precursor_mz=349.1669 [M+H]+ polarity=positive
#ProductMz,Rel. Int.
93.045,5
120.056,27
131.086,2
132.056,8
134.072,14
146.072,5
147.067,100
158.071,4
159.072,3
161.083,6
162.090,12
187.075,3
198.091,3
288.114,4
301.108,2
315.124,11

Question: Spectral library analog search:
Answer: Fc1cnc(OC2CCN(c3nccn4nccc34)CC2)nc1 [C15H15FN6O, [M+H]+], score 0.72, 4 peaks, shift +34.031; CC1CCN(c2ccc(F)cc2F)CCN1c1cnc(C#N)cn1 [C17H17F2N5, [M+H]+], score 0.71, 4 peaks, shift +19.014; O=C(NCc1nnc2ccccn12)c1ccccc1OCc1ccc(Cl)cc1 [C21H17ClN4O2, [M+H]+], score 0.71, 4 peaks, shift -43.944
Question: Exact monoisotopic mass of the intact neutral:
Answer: 348.1586
Question: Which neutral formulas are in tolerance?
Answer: C9H23ClF2N8O2 (-1.2 ppm), C20H20N4O2 (+2.9 ppm), C10H26FN4O6P (+6.4 ppm), C9H22F2N6O6 (+7.9 ppm), C18H19F3N4 (+9.9 ppm); 60 CHNOPSFCl formulas within 10 ppm
Question: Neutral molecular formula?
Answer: C20H20N4O2
Question: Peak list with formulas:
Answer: 315.124 C19H15N4O+; 162.090 C10H12NO+; 147.067 C7H7N4+; 134.072 C7H8N3+; 120.056 C6H6N3+
Question: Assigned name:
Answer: 3,4,7-trimethyl-N-({3-methyl-3H-imidazo[4,5-c]pyridin-2-yl}methyl)-1-benzofuran-2-carboxamide
Question: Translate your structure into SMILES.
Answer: Cc1ccc(C)c2c(C)c(C(=O)NCc3nc4ccncc4n3C)oc12
Question: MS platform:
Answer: Bruker timsTOF Pro 2
Question: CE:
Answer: 60 eV
Question: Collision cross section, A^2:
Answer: 194.6
